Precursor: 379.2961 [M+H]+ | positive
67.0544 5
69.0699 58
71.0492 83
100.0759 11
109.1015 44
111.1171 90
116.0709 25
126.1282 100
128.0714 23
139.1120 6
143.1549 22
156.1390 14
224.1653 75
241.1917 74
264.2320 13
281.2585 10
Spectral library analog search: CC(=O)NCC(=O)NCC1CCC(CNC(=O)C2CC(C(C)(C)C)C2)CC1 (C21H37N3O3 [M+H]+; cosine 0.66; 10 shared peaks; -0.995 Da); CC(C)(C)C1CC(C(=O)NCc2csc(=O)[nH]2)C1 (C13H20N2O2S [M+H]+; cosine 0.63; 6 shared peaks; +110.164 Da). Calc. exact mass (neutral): 378.2882. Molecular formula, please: C22H38N2O3. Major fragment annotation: 126.1282 C8H16N+; 111.1171 C8H15+; 71.0492 C4H7O+. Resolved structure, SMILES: C1CC(CC)CCC1C(=O)NCC1CCC(CNC(=O)C2CCCO2)CC1. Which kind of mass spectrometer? Bruker timsTOF Pro 2. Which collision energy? 40 eV. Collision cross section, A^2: 200.1.
